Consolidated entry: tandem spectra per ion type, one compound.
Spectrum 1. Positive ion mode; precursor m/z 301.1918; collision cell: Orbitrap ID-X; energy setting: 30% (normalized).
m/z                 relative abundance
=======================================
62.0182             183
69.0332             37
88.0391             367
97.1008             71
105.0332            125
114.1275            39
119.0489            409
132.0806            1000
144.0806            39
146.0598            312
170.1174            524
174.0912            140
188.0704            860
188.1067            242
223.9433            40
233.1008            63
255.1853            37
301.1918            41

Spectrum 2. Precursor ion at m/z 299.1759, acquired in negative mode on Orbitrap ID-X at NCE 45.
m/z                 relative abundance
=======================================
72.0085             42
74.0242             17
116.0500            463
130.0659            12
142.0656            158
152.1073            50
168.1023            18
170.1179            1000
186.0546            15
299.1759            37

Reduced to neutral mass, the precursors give 300.1845 from 301.1918 as [M+H]+; 300.1832 from 299.1759 as [M-H]-.
1. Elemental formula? C18H24N2O2
2. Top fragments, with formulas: from the [M+H]+ precursor, 188.0704 C11H10NO2+; 174.0912 C11H12NO+; 170.1174 C9H16NO2+; 132.0806 C9H10N+; 88.0391 C3H6NO2+
3. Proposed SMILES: O=C(O)C(Cc1c[nH]c2ccccc12)NCC1CCCCC1
4. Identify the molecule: N-(cyclohexylmethyl)tryptophan
